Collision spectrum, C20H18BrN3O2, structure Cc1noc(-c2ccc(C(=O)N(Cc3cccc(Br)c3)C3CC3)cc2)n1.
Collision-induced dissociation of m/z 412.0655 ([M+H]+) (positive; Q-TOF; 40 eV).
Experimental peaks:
```
{103.0184, 171}
{104.0260, 62}
{132.0210, 62}
{159.0562, 375}
{168.9655, 167}
{187.0512, 999}
```
CCS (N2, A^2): 195.9
